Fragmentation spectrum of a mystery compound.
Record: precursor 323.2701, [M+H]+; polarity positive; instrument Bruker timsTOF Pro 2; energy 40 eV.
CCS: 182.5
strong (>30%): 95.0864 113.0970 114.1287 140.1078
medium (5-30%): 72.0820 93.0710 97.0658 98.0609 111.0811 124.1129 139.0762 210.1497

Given [M+H]+, one obtains M = 323.2701 - 1.0073 = 322.2628 Da.
Mass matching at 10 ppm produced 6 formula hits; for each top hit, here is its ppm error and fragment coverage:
C19H34N2O2 +2.5 ppm, 95%
C14H35ClN6 +5.1 ppm, 34%
C12H31FN8O +7.3 ppm, 49%
Checked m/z 139.0762 again - fits C8H11O2+ under C19H34N2O2, nothing fits under C12H31FN8O.
Fragment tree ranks C19H34N2O2 first (+2.5 ppm, RDBE 4).
Sub-formulas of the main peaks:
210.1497 C12H20NO2+, loss of C7H15N
140.1078 C8H14NO+, loss of C11H21NO
139.0762 C8H11O2+, loss of C11H24N2
124.1129 C8H14N+, loss of C11H21NO2
114.1287 C7H16N+, loss of C12H19NO2
113.0970 C7H13O+, loss of C12H22N2O
111.0811 C7H11O+, loss of C12H24N2O
95.0864 C7H11+, loss of C12H24N2O2
72.0820 C4H10N+, loss of C15H25NO2
Suggested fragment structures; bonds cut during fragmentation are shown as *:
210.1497 *C(C)(C)CNC(=O)C1CCOC1C(=C)C
139.0762 *C(=O)C1CCOC1C(=C)C
124.1129 *C1CCCN(C(*)(C)C)C1
114.1287 *N1CCCC(CC)C1
With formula C19H34N2O2, the structure that explains the spectrum is C=C(C)C1OCCC1C(=O)NCC(C)(C)N1CCCC(CC)C1.
